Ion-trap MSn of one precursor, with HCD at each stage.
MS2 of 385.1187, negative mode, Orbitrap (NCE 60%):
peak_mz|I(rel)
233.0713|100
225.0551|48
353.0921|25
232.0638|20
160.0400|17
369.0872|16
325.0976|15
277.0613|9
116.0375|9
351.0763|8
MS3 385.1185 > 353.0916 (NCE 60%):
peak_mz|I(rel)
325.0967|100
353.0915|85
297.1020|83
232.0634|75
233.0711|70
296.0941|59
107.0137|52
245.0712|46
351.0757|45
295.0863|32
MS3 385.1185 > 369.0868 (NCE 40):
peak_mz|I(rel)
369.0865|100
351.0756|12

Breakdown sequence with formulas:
C23H17N2O4- -(CH4O)-> C22H13N2O3-
C23H17N2O4- -(CH4)-> C22H13N2O4-
adduct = [M-H]-
formula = C23H18N2O4
smiles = COc1ccccc1-n1c(C=Cc2ccc(O)c(O)c2)nc2ccccc2c1=O
